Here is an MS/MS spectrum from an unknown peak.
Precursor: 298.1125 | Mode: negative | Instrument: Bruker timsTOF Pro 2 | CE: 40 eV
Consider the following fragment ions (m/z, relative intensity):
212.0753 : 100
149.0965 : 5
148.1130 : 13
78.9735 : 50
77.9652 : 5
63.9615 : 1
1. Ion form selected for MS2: [M-H]-
2. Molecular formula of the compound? C14H21NO4S
3. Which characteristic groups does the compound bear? carboxylic acid; sulfonamide; benzene ring
4. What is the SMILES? Cc1cc(C)c(C)c(S(=O)(=O)NCCCC(=O)O)c1C
